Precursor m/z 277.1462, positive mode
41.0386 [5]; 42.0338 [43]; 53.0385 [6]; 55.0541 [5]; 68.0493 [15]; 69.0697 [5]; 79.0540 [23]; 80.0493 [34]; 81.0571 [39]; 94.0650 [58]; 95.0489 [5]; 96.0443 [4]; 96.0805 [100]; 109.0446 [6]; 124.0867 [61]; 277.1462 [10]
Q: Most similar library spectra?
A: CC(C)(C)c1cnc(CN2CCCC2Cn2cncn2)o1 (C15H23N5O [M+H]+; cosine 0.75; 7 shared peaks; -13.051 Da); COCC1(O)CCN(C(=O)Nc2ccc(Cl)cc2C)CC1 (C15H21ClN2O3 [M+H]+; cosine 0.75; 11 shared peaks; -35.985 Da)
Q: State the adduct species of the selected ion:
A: [M+H]+
Q: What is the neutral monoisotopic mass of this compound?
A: 276.1386
Q: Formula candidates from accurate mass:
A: C6H19ClF2N8 (0.0 ppm), C14H17FN4O (+1.0 ppm), C14H25FS2 (+2.7 ppm), C11H18F2N4O2 (-3.1 ppm), C12H22FN2O2P (-5.0 ppm); 7 CHNOPSFCl formulas within 5 ppm
Q: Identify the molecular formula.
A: C14H17FN4O
Q: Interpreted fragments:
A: 124.0867 C6H10N3+; 109.0446 C7H6F+; 68.0493 C4H6N+; 41.0386 C3H5+
Q: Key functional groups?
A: amide, benzene ring, aryl fluoride
Q: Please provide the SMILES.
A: Cc1ccc(F)cc1C(=O)NC(C)(C)c1cn(C)nn1
Q: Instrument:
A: Orbitrap ID-X, MSn scans merged into one pseudo-MS2
Q: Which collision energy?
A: stepped or merged NCE 15/20/40/60
